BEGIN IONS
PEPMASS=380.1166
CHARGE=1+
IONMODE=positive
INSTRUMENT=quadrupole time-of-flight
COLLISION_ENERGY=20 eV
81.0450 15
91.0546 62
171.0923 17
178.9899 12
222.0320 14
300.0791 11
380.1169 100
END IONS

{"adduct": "[M+H]+", "precursor_ion": "C21H19ClN3O2+", "fragments": "171.0923 C11H11N2+, 91.0546 C7H7+, 81.0450 C4H5N2+", "diagnostic_ions": "91.0546 = benzyl/tropylium", "formula": "C21H18ClN3O2", "rdbe": "14", "smiles": "CN(Cc1cnn(Cc2ccccc2)c1)C(=O)c1cc2cc(Cl)ccc2o1"}
